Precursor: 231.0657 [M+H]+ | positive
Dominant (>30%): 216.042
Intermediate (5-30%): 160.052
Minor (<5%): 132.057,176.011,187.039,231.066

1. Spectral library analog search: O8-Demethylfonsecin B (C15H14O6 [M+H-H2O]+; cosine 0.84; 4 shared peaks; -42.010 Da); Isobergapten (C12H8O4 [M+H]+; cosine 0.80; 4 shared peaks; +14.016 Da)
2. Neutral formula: C13H10O4
3. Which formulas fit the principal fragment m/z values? 216.042 C12H8O4+, 187.039 C11H7O3+
4. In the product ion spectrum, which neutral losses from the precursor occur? CH3 (a methyl radical) to 216.042
5. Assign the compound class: Benzopyrans / 1-benzopyrans
6. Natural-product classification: Polyketides > Chromanes
7. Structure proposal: c12cc3occc3c(OC)c1c(=O)cc(C)o2
8. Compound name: Visnagin
9. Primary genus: Ammi
10. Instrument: Orbitrap ID-X
11. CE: NCE 45%
